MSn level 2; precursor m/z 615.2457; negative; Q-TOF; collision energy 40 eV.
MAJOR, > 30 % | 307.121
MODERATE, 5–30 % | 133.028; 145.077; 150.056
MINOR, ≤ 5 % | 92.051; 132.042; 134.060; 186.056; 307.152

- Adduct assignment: [2M-H]-
- what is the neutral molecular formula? C17H16N4O2
- Any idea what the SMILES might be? O=C(Cc1ccccc1O)NCc1cn(-c2ccccc2)nn1
